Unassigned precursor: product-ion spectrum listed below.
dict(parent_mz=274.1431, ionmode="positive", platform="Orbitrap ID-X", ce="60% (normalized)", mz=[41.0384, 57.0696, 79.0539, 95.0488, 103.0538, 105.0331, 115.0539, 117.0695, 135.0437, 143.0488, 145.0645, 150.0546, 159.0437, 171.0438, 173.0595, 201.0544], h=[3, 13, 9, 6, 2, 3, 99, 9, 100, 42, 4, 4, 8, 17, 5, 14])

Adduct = [M+H]+
Neutral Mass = 273.1365
Precursor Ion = C16H20NO3+
Fragments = 143.0488 C10H7O+; 135.0437 C8H7O2+; 115.0539 C9H7+
Diagnostic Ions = 57.0696 = butyl cation
Formula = C16H19NO3
Rdbe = 8
Class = Organoheterocyclic compounds / Benzodioxoles
Np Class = Shikimates and Phenylpropanoids / Phenylpropanoids (C6-C3)
Groups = amide; benzene ring
Smiles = CC(C)CNC(=O)C=CC=Cc1ccc2c(c1)OCO2
Name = Piperlonguminine
